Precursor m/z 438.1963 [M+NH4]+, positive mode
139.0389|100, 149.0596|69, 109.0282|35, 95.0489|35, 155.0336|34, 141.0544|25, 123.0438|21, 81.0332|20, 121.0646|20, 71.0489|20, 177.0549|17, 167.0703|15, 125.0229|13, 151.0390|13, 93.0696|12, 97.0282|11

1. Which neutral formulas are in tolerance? C12H29N4O10P (+0.8 ppm), C18H28O11 (-1.6 ppm), C21H29N2O3PS (-2.8 ppm), C15H28F4N4OS2 (-3.8 ppm), C10H20F4N10O4 (+4.7 ppm); 89 CHNOPSFCl formulas within 5 ppm
2. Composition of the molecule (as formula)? C18H28O11
3. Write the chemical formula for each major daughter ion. 149.0596 C9H9O2+, 139.0389 C7H7O3+, 109.0282 C6H5O2+
4. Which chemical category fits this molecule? Organooxygen compounds / Carbohydrates and carbohydrate conjugates
5. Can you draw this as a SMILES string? COC(=O)C1=COC(OC2OC(CO)C(O)C(O)C2O)C2C(C)OC(OC)CC12
6. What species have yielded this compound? Cornus officinalis, Sarracenia purpurea and 1 more
7. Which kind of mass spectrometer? Orbitrap ID-X
8. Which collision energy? NCE 60%
